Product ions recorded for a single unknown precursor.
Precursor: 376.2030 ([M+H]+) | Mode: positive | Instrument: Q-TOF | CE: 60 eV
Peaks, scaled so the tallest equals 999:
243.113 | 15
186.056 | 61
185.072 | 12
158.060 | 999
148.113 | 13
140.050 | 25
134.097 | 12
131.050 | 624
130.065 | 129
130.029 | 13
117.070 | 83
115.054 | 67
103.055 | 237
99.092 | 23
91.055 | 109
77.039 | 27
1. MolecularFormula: C23H25N3O2
2. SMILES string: CN1CCN(C(=O)Cc2cc3ccccc3c(=O)[nH]2)CC1Cc1ccccc1
